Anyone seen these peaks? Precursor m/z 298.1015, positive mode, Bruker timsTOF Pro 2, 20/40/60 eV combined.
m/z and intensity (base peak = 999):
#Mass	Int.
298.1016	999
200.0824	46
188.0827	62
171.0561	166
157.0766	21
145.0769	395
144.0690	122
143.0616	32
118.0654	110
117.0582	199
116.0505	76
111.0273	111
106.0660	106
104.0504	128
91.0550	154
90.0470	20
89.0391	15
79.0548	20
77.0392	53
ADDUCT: [M+H]+
FORMULA: C16H15N3OS
SMILES: C(=O)(NCCc1cccs1)c1cncn1-c1ccccc1
NAME: 1-phenyl-N-[2-(thiophen-2-yl)ethyl]-1H-imidazole-5-carboxamide
